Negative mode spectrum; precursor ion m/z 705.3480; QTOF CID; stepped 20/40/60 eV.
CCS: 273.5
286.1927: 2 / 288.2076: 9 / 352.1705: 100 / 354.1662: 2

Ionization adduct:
[2M-H]-
What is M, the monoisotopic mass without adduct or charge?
353.1773
Assigned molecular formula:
C17H27N3O3S
State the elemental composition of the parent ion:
C34H53N6O6S2-
Peak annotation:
288.2076 C17H26N3O-
Candidate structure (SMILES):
Cn1nc(C2CCCCC2)cc1NC(=O)CC1CCCS(=O)(=O)C1
